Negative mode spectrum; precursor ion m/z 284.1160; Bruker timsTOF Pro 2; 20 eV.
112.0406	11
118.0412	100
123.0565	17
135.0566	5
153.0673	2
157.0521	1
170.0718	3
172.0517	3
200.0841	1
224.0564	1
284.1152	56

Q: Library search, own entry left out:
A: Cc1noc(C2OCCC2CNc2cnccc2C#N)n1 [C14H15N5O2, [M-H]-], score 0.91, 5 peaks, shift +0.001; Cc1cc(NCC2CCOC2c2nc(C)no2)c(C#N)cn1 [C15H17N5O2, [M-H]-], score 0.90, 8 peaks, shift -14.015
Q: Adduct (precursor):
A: [M-H]-
Q: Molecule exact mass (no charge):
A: 285.1226
Q: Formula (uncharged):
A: C14H15N5O2
Q: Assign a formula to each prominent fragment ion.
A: 170.0718 C10H8N3-, 135.0566 C7H7N2O-, 123.0565 C6H7N2O-, 118.0412 C6H4N3-, 112.0406 C5H6NO2-
Q: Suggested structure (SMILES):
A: Cc1noc(C2OCCC2CNc2cccnc2C#N)n1
